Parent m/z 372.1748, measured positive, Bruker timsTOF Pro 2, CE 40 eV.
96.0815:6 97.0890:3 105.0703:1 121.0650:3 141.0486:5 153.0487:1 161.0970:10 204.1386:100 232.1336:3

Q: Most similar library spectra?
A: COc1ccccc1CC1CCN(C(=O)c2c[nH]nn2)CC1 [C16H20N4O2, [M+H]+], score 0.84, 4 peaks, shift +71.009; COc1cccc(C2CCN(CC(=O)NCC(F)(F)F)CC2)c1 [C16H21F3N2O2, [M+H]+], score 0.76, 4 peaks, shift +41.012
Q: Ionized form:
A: [M+H]+
Q: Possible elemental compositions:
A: C20H25N3O2S (+2.1 ppm), C14H27F2N3O4S (-4.1 ppm), C12H30ClN7S2 (-4.7 ppm), C16H31ClFNO3S (-5.9 ppm); 70 CHNOPSFCl formulas within 10 ppm
Q: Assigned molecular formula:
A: C20H25N3O2S
Q: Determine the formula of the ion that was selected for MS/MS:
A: C20H26N3O2S+
Q: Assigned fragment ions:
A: 204.1386 C13H18NO+, 161.0970 C11H13O+, 141.0486 C6H9N2S+, 96.0815 C6H10N+
Q: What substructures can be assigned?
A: amide, tertiary amine, benzene ring, piperidine, thiazole
Q: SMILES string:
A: Cc1ccc(OC2CCN(CC(=O)Nc3nc4c(s3)CCC4)CC2)cc1
